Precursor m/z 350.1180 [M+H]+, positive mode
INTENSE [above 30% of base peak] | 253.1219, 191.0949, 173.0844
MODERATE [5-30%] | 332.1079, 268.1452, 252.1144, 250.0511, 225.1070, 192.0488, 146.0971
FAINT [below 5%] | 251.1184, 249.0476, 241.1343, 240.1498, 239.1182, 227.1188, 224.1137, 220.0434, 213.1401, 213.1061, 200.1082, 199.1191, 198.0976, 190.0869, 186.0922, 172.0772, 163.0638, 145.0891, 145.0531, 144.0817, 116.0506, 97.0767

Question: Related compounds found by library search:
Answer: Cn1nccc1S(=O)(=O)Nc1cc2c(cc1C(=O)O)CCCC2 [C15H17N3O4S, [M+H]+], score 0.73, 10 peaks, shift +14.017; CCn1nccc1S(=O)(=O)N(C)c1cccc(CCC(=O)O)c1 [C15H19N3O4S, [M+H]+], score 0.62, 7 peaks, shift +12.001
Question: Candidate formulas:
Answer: C11H14F3N7O3 (-0.9 ppm), C16H19N3O4S (+3.1 ppm), C19H15F4NO (+5.0 ppm); 87 CHNOPSFCl formulas within 10 ppm
Question: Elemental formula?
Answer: C16H19N3O4S
Question: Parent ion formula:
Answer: C16H20N3O4S+
Question: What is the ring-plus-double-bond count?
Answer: 9
Question: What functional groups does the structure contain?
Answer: carboxylic acid; aniline nitrogen; sulfonamide; benzene ring; pyrazole
Question: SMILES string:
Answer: Cc1cnn(C)c1S(=O)(=O)Nc1cc2c(cc1C(=O)O)CCCC2
Question: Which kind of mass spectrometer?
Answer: Bruker timsTOF Pro 2
Question: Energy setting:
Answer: 40 eV
Question: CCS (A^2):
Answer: 176.4
